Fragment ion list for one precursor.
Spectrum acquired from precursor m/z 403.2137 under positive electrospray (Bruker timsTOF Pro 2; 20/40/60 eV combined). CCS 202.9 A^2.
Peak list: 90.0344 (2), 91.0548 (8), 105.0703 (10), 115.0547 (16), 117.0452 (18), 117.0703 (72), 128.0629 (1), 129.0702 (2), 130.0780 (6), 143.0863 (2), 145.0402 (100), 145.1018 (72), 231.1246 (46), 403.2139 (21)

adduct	[M+H]+
precursor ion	C24H27N4O2+
formula	C24H26N4O2
rdbe	14
groups	amide; benzene ring; piperazine; imidazole
smiles	Cc1ccccc1C1(C(=O)N2CCN(C(=O)c3ccc4[nH]cnc4c3)CC2)CCC1
